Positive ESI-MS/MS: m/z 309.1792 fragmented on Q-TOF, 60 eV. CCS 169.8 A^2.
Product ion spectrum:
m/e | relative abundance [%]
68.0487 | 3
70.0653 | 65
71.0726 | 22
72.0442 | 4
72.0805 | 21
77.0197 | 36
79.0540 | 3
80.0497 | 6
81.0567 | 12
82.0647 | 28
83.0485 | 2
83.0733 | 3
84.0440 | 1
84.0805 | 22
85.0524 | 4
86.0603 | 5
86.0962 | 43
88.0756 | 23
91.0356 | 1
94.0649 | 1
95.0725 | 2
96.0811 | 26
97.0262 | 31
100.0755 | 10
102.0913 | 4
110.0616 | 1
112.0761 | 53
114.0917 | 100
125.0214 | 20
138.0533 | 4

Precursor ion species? [M+H]+. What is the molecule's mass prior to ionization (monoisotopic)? 308.1712. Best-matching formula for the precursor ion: C14H24F3N2O2+. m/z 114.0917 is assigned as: C6H12NO+. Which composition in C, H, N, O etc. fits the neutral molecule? C14H23F3N2O2. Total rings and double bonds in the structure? 3. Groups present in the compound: amide, tertiary amine, morpholine, trifluoromethyl. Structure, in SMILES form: CN1CCOC(CN(CC2CC2)C(=O)CCC(F)(F)F)C1.
